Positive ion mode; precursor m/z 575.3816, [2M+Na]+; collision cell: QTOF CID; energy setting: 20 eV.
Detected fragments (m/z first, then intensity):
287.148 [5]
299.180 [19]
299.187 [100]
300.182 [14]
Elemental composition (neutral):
C15H24N4O
What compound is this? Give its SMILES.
C1C(C)CCCN1C(=O)NCc1cn2c(n1)CCCC2
